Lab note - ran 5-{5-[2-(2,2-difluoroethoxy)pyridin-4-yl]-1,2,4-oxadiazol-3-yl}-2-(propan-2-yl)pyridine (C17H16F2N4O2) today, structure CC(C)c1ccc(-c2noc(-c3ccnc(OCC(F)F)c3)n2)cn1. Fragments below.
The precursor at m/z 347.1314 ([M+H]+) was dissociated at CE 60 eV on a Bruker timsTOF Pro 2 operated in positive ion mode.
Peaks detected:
# high [>30%]
331.1003	163.0869	148.0632	147.0557
# mid [5-30%]
311.0942	254.1168	238.0852	158.0417	147.0921	132.0682	131.0610
# low [<5%]
304.0772	291.0877	146.0723	120.0321	83.0296
